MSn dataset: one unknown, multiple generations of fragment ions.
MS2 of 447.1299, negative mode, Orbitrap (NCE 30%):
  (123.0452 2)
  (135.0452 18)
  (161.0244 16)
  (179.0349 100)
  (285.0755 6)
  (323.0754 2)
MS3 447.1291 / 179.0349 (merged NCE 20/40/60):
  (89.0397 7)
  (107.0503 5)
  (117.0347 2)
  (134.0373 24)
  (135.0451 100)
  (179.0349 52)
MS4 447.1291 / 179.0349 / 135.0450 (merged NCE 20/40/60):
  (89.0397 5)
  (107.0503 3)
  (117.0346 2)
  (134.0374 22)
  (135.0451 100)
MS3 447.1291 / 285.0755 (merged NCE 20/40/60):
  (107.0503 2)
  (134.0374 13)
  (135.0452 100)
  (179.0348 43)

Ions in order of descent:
C22H23O10-, minus C13H16O6 gives C9H7O4-, minus CO2 gives C8H7O2-
C22H23O10-, minus C6H10O5 gives C16H13O5-
Adduct	[M-H]-
Formula	C22H24O10
Smiles	c1(OC2OC(CO)C(O)C(O)C2O)ccccc1COC(=O)C=Cc1ccc(O)c(O)c1
Name	populoside
Main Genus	Populus
